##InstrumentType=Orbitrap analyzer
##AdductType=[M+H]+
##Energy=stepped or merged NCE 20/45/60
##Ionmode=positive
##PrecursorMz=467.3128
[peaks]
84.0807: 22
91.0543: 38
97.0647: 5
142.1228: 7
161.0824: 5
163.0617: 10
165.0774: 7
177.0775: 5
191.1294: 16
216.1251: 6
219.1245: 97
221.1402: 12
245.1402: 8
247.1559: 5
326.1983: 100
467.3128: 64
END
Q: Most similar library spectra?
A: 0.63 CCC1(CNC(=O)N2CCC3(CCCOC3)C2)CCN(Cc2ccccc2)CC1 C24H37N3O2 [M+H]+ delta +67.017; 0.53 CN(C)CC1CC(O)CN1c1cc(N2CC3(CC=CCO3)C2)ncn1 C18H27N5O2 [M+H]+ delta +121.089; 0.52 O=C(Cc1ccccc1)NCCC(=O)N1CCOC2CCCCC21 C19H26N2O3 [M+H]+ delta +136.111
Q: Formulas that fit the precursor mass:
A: C26H38N6O2 (-0.2 ppm), C27H47O2PS (+4.5 ppm), C19H43N6O5P (+4.9 ppm); 36 CHNOPSFCl formulas within 5 ppm
Q: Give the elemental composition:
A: C26H38N6O2
Q: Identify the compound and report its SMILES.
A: O1CCCC(CN2CCN(c3ncc(C(=O)NCc4ccccc4)c(NCC(C)C)n3)CC2)C1
